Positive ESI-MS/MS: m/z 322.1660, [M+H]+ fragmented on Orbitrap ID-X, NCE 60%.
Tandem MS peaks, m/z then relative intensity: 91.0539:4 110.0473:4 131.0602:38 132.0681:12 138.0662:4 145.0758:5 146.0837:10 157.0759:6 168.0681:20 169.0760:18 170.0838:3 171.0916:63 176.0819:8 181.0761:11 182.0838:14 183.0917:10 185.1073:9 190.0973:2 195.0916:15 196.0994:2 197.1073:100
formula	C18H19N5O
smiles	COc1cc(N2CCC(c3ccc4cccnc4n3)CC2)ncn1
